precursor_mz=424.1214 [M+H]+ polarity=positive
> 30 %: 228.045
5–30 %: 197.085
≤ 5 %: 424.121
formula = C18H22ClN5O3S
fragments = 197.085 C10H14ClN2+
smiles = O=C(Nc1ccnn1C1CCS(=O)(=O)C1)N1CCN(c2cccc(Cl)c2)CC1
instrument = Bruker timsTOF Pro 2
collision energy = 20 eV
ccs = 193.0
